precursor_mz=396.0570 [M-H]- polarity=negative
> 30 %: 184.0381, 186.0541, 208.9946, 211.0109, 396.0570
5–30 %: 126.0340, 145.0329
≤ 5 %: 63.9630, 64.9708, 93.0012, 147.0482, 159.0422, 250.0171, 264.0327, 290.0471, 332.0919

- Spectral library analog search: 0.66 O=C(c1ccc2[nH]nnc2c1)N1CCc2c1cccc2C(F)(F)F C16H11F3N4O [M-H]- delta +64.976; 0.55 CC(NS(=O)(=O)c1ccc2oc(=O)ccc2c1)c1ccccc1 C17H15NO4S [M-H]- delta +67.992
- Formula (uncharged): C15H18F3NO4S2
- What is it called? 3-({[4-(trifluoromethyl)-2,3-dihydro-1H-indol-1-yl]sulfonyl}methyl)-1lambda6-thiane-1,1-dione
- Translate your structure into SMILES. O=S1(=O)CCCC(CS(=O)(=O)N2CCc3c2cccc3C(F)(F)F)C1
- Instrument: Bruker timsTOF Pro 2
- Collision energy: 20/40/60 eV combined
- Collision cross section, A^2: 180.7
